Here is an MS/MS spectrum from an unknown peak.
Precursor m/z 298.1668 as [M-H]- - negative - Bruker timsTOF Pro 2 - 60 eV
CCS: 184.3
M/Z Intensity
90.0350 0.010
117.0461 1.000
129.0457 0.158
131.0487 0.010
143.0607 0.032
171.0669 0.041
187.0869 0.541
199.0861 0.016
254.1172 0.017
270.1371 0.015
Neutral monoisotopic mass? 299.1746
Parent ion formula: C16H20N5O-
Main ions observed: 171.0669 C9H7N4-, 143.0607 C9H7N2-, 129.0457 C8H5N2-
What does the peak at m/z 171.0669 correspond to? C9H7N4-
Neutral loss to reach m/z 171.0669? C7H13NO
MolecularFormula: C16H21N5O
Unsaturation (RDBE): 9
Can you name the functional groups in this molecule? amide, primary amine, benzene ring
Connectivity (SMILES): NCc1nc(-c2ccc(NC(=O)CCC3CCC3)cc2)n[nH]1
Identity: N-{4-[5-(aminomethyl)-1H-1,2,4-triazol-3-yl]phenyl}-3-cyclobutylpropanamide
